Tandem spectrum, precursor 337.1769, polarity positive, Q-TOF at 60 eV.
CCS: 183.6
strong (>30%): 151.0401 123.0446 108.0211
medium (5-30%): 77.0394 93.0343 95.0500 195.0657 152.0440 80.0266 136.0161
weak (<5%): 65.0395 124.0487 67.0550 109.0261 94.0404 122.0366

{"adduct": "[M+H]+", "neutral_mass": "336.1685", "precursor_ion": "C17H25N2O5+", "fragments": "151.0401 C8H7O3+; 123.0446 C7H7O2+; 77.0394 C6H5+", "diagnostic_ions": "77.0394 = phenyl", "formula": "C17H24N2O5", "groups": "amide, alcohol, methoxy, tertiary amine, benzene ring, piperazine, morpholine", "name": "2-(2-methoxy-5-{octahydropyrazino[2,1-c][1,4]oxazine-8-carbonyl}phenoxy)ethan-1-ol", "smiles": "COc1ccc(C(=O)N2CCN3CCOCC3C2)cc1OCCO"}
